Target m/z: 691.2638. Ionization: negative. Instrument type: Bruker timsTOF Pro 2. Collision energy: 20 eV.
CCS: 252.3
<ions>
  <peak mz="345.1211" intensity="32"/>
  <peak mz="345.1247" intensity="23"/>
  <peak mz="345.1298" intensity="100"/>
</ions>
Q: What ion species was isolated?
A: [2M-H]-
Q: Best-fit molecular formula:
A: C18H22N2O3S
Q: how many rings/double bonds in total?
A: 9
